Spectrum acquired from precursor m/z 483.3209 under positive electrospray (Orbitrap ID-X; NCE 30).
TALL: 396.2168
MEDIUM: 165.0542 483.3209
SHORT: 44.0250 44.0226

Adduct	[M]+
Formula	C29H43N2O4+
Smiles	CCCCCCCCOc1ccccc1C(=O)Nc1ccc(C(=O)OCC[N+](C)(CC)CC)cc1
Name	Otilonium
